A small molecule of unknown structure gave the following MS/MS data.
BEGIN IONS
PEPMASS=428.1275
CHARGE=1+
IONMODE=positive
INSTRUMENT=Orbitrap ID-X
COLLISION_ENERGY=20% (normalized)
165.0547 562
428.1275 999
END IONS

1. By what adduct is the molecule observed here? [M+H]+
2. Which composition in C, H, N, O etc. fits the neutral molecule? C21H21N3O5S
3. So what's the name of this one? N-(4-(6-(ethylsulfonyl)pyridazin-3-yl)phenyl)-2,6-dimethoxybenzamide
4. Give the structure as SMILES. n1nc(-c2ccc(NC(=O)c3c(OC)cccc3OC)cc2)ccc1S(=O)(=O)CC
